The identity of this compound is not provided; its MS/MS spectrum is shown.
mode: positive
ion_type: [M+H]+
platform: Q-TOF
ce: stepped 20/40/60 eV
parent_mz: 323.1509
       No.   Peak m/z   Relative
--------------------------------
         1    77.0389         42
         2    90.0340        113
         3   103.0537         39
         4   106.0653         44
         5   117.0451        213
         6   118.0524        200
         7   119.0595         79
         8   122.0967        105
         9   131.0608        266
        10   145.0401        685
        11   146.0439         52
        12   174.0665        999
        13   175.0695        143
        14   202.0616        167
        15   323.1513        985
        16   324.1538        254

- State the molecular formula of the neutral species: C18H18N4O2
- Report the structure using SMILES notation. CCc1ccccc1NC(=O)CNC(=O)c1ccc2[nH]ncc2c1
